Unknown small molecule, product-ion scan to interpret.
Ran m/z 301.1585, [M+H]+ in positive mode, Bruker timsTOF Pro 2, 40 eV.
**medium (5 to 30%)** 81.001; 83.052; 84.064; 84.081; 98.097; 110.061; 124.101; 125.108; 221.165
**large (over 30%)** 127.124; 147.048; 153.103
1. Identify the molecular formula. C14H24N2O3S
2. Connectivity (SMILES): CS(=O)(=O)CC1(CC(=O)N2CCN(C3CC3)CC2)CC1
